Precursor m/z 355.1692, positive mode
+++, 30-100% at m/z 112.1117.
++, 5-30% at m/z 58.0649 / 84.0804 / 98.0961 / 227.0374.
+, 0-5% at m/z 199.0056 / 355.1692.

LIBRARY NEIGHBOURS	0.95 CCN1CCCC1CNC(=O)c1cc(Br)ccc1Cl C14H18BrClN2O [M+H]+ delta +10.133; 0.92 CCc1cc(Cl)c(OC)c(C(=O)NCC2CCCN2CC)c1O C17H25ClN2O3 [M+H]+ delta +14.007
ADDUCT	[M+H]+
NEUTRAL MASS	354.1613
CANDIDATE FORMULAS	C16H24FN4O2P (-0.5 ppm), C17H26N2O4S (+1.7 ppm), C15H28FO6P (+3.3 ppm); 32 CHNOPSFCl formulas within 5 ppm
FORMULA	C17H26N2O4S
SMILES	CCN1CCCC1CNC(=O)c1cc(S(=O)(=O)CC)ccc1OC
NAME	Sultopride
INSTRUMENT	Orbitrap ID-X
COLLISION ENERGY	45% (normalized)
